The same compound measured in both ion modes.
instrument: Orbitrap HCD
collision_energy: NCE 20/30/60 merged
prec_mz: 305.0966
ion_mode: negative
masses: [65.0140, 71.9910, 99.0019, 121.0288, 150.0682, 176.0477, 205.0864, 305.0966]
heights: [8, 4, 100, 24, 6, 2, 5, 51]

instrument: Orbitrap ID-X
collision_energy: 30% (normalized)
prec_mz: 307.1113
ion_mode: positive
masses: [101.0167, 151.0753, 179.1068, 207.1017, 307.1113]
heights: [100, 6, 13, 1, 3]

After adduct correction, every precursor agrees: 306.1039 from 305.0966 as [M-H]-; 306.1040 from 307.1113 as [M+H]+.
{"formula": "C15H18N2O3S", "fragments": "from the [M-H]- precursor, 205.0864 C12H13O3-, 150.0682 C9H10O2-, 99.0019 C3H3N2S-", "smiles": "CCOc1ccc(CC(=O)Nc2nccs2)cc1OCC", "name": "2-(3,4-diethoxyphenyl)-N-(1,3-thiazol-2-yl)acetamide"}
